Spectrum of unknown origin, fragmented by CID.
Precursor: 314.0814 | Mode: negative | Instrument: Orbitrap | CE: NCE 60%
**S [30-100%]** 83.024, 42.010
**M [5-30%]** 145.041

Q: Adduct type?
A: [M-H]-
Q: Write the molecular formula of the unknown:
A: C15H14ClN5O
Q: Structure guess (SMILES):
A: Clc1ccc(COc2ccc(CNc3nn[nH]n3)cc2)cc1
